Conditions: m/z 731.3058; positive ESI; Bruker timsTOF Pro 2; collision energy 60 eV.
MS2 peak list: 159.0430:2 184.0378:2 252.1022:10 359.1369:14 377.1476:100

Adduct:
[2M+Na]+
MONOISOTOPIC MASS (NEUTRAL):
354.1580
What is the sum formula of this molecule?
C20H22N2O4
Structure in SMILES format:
CCN(CC(=O)Nc1ccc2c(c1)OCCO2)C(=O)c1cccc(C)c1
Compound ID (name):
N-(2,3-dihydro-1,4-benzodioxin-6-yl)-2-[N-ethyl-1-(3-methylphenyl)formamido]acetamide
